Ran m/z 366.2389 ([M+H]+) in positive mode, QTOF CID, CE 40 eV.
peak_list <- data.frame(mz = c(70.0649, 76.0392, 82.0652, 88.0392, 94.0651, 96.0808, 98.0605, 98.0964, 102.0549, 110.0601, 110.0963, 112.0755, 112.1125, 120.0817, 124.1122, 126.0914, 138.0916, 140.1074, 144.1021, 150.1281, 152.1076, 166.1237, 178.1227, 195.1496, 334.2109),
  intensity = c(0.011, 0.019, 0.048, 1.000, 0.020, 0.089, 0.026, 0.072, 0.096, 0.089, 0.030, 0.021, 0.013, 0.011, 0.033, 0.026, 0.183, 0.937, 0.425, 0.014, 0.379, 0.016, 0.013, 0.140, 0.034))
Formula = C19H31N3O4
Groups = amide, lactam, methoxy, carbamate, piperidine
Smiles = C1CC(=O)N(C2CC2)C2CCN(C(=O)C(CC(C)C)NC(=O)OC)CC12
Name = methyl N-[1-(1-cyclopropyl-2-oxo-decahydro-1,6-naphthyridin-6-yl)-4-methyl-1-oxopentan-2-yl]carbamate
